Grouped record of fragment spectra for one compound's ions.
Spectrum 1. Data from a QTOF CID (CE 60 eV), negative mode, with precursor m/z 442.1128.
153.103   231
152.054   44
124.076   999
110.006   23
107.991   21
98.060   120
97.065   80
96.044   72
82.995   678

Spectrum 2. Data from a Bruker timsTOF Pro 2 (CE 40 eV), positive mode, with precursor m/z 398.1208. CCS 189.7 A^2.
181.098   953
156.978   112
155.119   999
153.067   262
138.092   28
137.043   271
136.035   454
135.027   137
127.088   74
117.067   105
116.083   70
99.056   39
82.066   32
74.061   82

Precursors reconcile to 397.1146 from 442.1128 as [M+HCOO]-, 397.1135 from 398.1208 as [M+H]+.
Chemical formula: C17H23N3O4S2. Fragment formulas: from the [M+H]+ precursor, 181.098 C9H13N2O2+, 155.119 C8H15N2O+, 153.067 C7H9N2O2+, 137.043 C8H9S+, 135.027 C8H7S+. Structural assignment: CC1CC(NC(=O)N2CC(NC(=O)C3CCC3)C2)c2ccsc2S1(=O)=O.
